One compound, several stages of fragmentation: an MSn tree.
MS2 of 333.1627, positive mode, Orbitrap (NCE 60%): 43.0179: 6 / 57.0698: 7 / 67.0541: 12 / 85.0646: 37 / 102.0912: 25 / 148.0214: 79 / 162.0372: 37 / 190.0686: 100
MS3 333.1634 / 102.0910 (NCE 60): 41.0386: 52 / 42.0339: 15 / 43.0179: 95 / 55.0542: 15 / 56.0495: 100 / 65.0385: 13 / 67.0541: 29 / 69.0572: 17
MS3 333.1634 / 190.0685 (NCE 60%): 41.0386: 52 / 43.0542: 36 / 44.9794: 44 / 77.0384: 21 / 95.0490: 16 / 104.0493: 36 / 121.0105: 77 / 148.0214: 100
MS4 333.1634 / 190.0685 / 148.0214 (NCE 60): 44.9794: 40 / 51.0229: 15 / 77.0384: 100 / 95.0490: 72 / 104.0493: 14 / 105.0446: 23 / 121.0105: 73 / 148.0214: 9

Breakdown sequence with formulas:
C18H25N2O2S+, minus C13H13NOS gives C5H12NO+
C18H25N2O2S+, minus C7H13NO2 gives C11H12NS+, minus C3H6 gives C8H6NS+
{"adduct": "[M+H]+", "formula": "C18H24N2O2S", "smiles": "CCCn1cc(SCC(=O)NCC2CCCO2)c2ccccc21"}
